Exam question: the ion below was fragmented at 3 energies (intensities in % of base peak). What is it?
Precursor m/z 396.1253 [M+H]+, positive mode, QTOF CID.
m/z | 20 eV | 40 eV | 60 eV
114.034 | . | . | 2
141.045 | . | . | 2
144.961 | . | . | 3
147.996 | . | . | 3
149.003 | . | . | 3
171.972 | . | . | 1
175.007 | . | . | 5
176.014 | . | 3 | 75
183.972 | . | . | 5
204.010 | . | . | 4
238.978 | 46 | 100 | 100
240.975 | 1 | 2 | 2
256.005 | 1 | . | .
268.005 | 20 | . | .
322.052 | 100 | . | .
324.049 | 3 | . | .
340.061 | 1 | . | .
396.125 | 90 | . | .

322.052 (C15H14Cl2N3O+) is most intense at low collision energy but is overtaken by 238.978 (C10H5Cl2N2O+) at high collision energy.
Q: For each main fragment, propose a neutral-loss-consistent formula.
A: 322.052 C15H14Cl2N3O+; 268.005 C11H8Cl2N3O+; 238.978 C10H5Cl2N2O+
Q: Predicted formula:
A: C19H23Cl2N3O2
Q: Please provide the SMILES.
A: CC(C)COC1CCN(C(=O)c2ccn(-c3ccc(Cl)c(Cl)c3)n2)CC1
